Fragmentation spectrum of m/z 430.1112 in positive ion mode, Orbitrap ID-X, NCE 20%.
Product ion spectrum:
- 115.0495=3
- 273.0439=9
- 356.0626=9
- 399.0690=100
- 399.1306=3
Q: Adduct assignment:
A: [M+H]+
Q: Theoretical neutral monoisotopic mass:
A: 429.1042
Q: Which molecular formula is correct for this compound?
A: C18H19N7O2S2
Q: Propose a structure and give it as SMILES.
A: CNC(=O)NC(=O)CSc1nnc(CSc2ccc(C)nn2)n1-c1ccccc1
